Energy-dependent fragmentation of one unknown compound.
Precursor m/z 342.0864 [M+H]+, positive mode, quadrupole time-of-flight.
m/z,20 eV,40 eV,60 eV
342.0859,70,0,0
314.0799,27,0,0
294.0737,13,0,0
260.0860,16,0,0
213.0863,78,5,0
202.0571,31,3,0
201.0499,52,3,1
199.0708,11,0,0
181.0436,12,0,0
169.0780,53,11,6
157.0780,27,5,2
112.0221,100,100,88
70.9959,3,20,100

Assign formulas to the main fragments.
213.0863 C10H14FN2S+; 201.0499 C8H10FN2OS+; 199.0708 C9H12FN2S+; 181.0436 C8H9N2OS+; 157.0780 C7H10FN2O+; 112.0221 C5H6NS+
Which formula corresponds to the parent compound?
C13H16FN5OS2
Structural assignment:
Cc1nc(CN2CC(F)CC2CNC(=O)c2cnns2)cs1
